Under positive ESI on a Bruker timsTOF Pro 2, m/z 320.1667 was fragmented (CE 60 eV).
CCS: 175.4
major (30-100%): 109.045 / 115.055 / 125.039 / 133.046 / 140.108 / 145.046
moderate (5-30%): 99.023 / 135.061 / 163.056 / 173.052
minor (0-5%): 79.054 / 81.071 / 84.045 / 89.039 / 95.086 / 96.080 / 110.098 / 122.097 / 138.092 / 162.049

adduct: [M+H]+
formula: C18H22FNO3
diagnostic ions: 109.045 = fluorobenzyl
groups: carboxylic acid, amide, benzene ring, piperidine, aryl fluoride
smiles: O=C(O)CCC1CCCCN1C(=O)C1CC1c1ccc(F)cc1
